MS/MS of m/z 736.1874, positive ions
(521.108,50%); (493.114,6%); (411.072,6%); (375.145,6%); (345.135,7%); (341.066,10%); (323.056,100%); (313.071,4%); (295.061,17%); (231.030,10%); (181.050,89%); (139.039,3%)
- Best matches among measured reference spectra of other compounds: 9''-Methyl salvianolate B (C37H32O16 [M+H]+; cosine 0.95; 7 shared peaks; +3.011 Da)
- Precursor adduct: [M+NH4]+
- Enter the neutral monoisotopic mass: 718.1534
- What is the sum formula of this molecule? C36H30O16
- Which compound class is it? Phenylpropanoids and polyketides / 2-arylbenzofuran flavonoids
- What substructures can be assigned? carboxylic acid, ester, phenol, benzene ring
- Structure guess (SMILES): O=C(C=Cc1ccc(O)c2c1C(C(=O)OC(Cc1ccc(O)c(O)c1)C(=O)O)C(c1ccc(O)c(O)c1)O2)OC(Cc1ccc(O)c(O)c1)C(=O)O
- What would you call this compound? Salvianolic acid B
- MS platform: Orbitrap ID-X
- Collision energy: NCE 20%
